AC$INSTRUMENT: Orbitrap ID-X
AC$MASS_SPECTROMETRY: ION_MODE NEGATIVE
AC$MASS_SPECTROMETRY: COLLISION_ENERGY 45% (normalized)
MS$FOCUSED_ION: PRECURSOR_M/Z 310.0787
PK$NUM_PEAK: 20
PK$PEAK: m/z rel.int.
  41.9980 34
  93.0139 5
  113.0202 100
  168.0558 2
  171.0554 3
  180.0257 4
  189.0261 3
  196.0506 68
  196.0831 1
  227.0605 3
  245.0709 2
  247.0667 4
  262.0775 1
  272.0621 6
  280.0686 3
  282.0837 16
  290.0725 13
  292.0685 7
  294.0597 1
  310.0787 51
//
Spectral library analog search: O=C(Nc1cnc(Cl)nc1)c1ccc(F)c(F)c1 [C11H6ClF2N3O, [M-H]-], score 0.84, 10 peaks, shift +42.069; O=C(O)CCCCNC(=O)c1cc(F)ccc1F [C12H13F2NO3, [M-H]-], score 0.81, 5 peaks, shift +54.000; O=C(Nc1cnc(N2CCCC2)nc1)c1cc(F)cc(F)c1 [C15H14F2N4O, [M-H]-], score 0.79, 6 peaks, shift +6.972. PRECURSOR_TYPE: [M-H]-. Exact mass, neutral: 311.0870. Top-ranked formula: C17H11F2N3O. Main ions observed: 292.0685 C17H8F2N3-, 290.0725 C17H9FN3O-, 282.0837 C16H10F2N3-, 272.0621 C17H7FN3-, 196.0506 C11H6N3O-, 113.0202 C6H3F2-, 93.0139 C6H2F-, 41.9980 CNO-. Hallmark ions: 41.9980 = cyanate. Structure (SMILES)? c1nc(-c2ccccc2)ncc1NC(=O)c1ccc(F)c(F)c1.
